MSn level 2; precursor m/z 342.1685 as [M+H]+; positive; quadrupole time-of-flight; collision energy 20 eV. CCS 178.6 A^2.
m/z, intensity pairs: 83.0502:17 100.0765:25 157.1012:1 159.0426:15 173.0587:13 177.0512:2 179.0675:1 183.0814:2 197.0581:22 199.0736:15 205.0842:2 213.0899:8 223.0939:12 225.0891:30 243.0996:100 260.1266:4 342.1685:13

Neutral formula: C18H22F3NO2. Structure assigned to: 2-methyl-N-[(oxan-4-yl)[3-(trifluoromethyl)phenyl]methyl]cyclopropane-1-carboxamide. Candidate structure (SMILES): CC1CC1C(=O)NC(c1cccc(C(F)(F)F)c1)C1CCOCC1.
